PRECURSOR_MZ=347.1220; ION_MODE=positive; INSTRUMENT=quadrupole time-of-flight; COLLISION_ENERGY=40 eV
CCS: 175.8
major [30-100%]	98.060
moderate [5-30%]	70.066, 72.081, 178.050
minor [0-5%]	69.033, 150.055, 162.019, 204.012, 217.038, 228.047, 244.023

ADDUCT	[M+H]+
FORMULA	C15H17F3N2O4
SMILES	COC(=O)c1ccc(NC(=O)N2CCCC2)c(OCC(F)(F)F)c1
